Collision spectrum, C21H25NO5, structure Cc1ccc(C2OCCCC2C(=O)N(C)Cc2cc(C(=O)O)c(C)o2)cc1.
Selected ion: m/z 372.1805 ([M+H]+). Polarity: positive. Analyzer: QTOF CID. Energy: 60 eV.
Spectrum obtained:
79.0178:17[C5H3O+] 91.0540:3[C7H7+] 93.0336:11[C6H5O+] 105.0699:10[C8H9+] 121.0286:100[C7H5O2+] 129.0702:3[C10H9+] 131.0857:8[C10H11+] 139.0393:58[C7H7O3+] 142.0775:3[C11H10+] 159.0803:5[C11H11O+] 169.0652:8[C12H9O+] 229.0853:2
Collision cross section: 184.7
